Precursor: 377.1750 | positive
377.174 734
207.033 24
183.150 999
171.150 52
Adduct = [M+H]+
Formula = C19H25ClN4O2
Fragments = 183.150 C10H19N2O+; 171.150 C9H19N2O+
Groups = tertiary amine; benzene ring; piperazine; aryl chloride
Smiles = C1COCCC1N1CCN(CCc2nc(-c3cccc(Cl)c3)no2)CC1
Name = 1-{2-[3-(3-chlorophenyl)-1,2,4-oxadiazol-5-yl]ethyl}-4-(oxan-4-yl)piperazine
Instrument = Bruker timsTOF Pro 2
Collision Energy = 20 eV
Ccs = 189.4
